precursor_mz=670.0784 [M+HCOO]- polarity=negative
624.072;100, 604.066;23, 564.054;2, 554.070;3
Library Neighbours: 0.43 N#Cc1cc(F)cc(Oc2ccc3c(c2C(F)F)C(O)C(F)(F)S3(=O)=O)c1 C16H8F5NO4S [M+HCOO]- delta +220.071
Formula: C26H17ClF9N3O3
Class: Benzenoids > Naphthalenes > Naphthalenecarboxylic acids and derivatives
Smiles: O=C(CNC(=O)c1ccc(C2=NOC(c3cc(Cl)cc(C(F)(F)F)c3)(C(F)(F)F)C2)c2ccccc12)NCC(F)(F)F
Name: Afoxolaner
Instrument: Orbitrap ID-X
Collision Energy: 20% (normalized)
